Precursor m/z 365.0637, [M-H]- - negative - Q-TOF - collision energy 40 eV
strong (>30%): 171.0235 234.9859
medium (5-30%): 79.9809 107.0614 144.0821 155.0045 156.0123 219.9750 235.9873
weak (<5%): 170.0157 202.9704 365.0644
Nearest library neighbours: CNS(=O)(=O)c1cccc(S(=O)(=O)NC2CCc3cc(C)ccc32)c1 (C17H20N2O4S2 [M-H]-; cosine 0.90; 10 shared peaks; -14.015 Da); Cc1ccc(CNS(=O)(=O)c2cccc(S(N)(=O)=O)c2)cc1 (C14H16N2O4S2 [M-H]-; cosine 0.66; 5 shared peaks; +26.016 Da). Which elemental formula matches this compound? C16H18N2O4S2. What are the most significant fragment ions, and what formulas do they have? 156.0123 C6H6NO2S-, 155.0045 C6H5NO2S-, 79.9809 H2NO2S-. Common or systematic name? N1-(5-methyl-2,3-dihydro-1H-inden-1-yl)benzene-1,3-disulfonamide. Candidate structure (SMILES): Cc1ccc2c(c1)CCC2NS(=O)(=O)c1cccc(S(N)(=O)=O)c1.
